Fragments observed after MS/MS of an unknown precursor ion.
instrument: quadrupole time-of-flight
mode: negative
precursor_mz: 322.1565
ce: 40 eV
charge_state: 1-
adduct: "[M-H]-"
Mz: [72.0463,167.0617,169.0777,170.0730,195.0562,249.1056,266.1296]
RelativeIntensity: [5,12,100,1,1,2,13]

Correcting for [M-H]-, the parent compound comes out at 322.1565 + 1.0073 = 323.1638 Da.
28 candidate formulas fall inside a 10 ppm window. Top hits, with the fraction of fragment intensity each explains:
C19H21N3O2 +1.2 ppm, 100%
C9H19F2N9O2 +2.5 ppm, 100%
C17H26NO3P -3.9 ppm, 100%
C18H26ClNO2 -4.4 ppm, 100%
Tie-break: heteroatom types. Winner C19H21N3O2 (+1.2 ppm, RDBE 11); runner-up C9H19F2N9O2 needs more element kinds.
Explaining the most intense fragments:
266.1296 C16H16N3O-, loss of C3H4O
169.0777 C11H9N2-, loss of C8H11NO2
167.0617 C11H7N2-, loss of C8H13NO2
72.0463 C3H6NO-, loss of C16H14N2O
The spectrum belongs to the C19H21N3O2 compound CCC(=O)N1CCC(C(=O)Nc2ncccc2-c2ccccc2)C1.
